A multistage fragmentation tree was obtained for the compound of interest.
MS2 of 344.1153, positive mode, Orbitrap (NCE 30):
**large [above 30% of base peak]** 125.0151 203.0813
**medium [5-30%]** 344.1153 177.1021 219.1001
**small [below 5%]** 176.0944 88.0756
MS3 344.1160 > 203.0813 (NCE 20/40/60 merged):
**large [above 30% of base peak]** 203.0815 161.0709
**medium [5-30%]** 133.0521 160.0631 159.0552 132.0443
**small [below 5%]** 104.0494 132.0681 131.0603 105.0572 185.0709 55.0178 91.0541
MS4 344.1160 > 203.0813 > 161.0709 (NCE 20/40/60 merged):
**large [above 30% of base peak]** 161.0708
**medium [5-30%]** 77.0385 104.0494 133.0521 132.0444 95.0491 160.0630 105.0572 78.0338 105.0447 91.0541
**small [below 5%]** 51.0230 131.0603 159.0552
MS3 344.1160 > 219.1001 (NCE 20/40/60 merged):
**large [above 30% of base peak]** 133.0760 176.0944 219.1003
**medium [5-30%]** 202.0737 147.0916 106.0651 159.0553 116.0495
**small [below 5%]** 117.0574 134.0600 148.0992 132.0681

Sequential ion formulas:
C18H19ClN3O2+ -(C7H8ClN)-> C11H11N2O2+ -(C2H2O)-> C9H9N2O+
C18H19ClN3O2+ -(C7H6Cl)-> C11H13N3O2+
adduct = [M+H]+
formula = C18H18ClN3O2
smiles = CN1C(=O)CCc2cc(NC(=O)NCc3ccc(Cl)cc3)ccc21
